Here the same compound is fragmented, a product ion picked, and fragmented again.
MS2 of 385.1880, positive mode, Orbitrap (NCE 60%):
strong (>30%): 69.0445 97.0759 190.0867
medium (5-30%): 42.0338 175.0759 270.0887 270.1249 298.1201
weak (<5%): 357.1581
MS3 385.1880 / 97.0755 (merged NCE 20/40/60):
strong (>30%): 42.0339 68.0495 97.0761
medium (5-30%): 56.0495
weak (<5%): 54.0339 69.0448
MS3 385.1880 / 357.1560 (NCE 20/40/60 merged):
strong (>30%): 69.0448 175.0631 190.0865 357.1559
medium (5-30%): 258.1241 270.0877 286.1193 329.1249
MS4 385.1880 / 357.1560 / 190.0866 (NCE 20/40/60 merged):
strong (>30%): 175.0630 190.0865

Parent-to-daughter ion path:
C20H25N4O4+, minus C2H4 gives C18H21N4O4+
ADDUCT: [M+H]+
FORMULA: C20H24N4O4
SMILES: CCn1c(=O)c2c(nc(C=Cc3ccc(OC)c(OC)c3)n2C)n(CC)c1=O
NAME: Istradefylline
